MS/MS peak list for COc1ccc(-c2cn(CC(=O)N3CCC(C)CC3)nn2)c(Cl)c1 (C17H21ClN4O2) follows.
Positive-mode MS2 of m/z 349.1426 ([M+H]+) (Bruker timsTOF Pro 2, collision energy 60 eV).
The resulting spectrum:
167.015, 0.27; 132.057, 0.04; 112.113, 0.94; 98.097, 1.00; 84.082, 0.03; 70.066, 0.14; 69.070, 0.03.
Ion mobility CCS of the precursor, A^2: 187.8
